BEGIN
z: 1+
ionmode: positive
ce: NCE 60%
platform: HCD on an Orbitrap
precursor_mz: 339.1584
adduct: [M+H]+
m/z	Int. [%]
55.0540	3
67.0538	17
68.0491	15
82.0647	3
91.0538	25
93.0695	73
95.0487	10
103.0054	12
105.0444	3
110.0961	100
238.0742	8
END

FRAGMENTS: 238.0742 C11H13ClN3O+; 110.0961 C7H12N+; 103.0054 C3H4ClN2+; 95.0487 C6H7O+; 93.0695 C7H9+; 91.0538 C7H7+; 68.0491 C4H6N+; 67.0538 C5H7+
FORMULA: C16H23ClN4O2
SMILES: O=C(NC1CCOCC1)N1C2CCC1CC(n1cc(Cl)cn1)C2
